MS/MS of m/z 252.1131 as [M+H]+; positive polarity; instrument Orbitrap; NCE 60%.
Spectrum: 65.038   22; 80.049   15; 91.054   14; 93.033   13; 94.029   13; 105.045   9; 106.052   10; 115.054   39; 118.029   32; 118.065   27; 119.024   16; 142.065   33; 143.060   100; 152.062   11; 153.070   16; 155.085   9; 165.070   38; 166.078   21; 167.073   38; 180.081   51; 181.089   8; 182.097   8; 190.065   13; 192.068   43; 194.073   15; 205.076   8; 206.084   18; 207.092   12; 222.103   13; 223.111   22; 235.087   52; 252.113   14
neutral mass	251.1059
precursor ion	C15H14N3O+
fragments	235.087 C15H11N2O+; 223.111 C14H13N3+; 192.068 C13H8N2+
neutral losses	H3N (ammonia) to 235.087
formula	C15H13N3O
rdbe	11
groups	aniline nitrogen, benzene ring, furan, pyrimidine
smiles	Cc1ccc(-c2cc(-c3ccco3)nc(N)n2)cc1
name	4-(Furan-2-yl)-6-(4-methylphenyl)pyrimidin-2-amine
